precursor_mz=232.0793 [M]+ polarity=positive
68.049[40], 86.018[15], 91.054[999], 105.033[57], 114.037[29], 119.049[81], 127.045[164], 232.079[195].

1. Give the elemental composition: C13H14NOS+
2. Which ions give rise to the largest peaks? 127.045 C6H9NS+; 119.049 C8H7O+; 105.033 C7H5O+; 91.054 C7H7+
3. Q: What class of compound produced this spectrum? Organooxygen compounds / Carbonyl compounds
4. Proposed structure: c1ccccc1C(=O)C[n+]1csc(C)c1C
5. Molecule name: Alagebrium
6. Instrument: Orbitrap ID-X
7. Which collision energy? 45% (normalized)
